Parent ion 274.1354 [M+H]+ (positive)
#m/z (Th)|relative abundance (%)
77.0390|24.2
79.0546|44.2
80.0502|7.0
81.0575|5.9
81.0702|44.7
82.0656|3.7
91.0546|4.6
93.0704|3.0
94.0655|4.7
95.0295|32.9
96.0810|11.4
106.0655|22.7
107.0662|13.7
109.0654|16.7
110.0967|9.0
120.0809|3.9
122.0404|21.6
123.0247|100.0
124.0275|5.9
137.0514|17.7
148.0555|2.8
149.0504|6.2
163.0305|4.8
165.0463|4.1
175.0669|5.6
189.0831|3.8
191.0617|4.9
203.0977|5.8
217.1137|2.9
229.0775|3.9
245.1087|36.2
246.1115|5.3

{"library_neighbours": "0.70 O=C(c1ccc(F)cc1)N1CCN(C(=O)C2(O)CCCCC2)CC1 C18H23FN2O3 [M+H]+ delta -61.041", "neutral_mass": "273.1277", "candidate_formulas": "C7H18ClF2N7 (+0.4 ppm), C15H16FN3O (+1.4 ppm), C15H19N3S (-6.8 ppm), C8H13F2N9 (+7.1 ppm); 16 CHNOPSFCl formulas within 10 ppm", "formula": "C15H16FN3O", "fragments": "245.1087 C14H14FN2O+; 81.0702 C6H9+; 79.0546 C6H7+", "rdbe": "9", "groups": "secondary amine; benzene ring; piperidine; aryl fluoride", "smiles": "Fc1cccc(-c2nnc(C3CC34CCNCC4)o2)c1", "instrument": "Bruker timsTOF Pro 2", "collision_energy": "40 eV", "ccs": "168.8"}
